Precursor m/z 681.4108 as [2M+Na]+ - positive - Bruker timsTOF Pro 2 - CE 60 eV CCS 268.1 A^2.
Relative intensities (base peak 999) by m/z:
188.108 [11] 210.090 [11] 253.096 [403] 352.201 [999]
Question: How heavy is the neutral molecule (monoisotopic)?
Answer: 329.2103
Question: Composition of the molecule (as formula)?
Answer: C19H27N3O2
Question: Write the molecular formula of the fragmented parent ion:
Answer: C38H54N6NaO4+
Question: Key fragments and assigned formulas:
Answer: 253.096 C13H14N2NaO2+
Question: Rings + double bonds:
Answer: 8
Question: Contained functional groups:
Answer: lactam, urea, benzene ring, piperidine
Question: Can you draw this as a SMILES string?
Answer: CC1CCCN(C(=O)NC(CN2CCCC2=O)c2ccccc2)C1
